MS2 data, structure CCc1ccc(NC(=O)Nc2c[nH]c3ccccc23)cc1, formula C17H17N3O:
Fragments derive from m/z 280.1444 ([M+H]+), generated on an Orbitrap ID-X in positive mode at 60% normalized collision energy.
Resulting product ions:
LARGE (30-100%): 106.065 [C7H8N+],133.076 [C8H9N2+] | MEDIUM (5-30%): 79.054 [C6H7+],94.065 [C6H8N+],122.096 [C8H12N+] | SMALL (0-5%): 93.057 [C6H7N+],116.049 [C8H6N+],117.057 [C8H7N+],132.068 [C8H8N2+],134.060 [C8H8NO+]
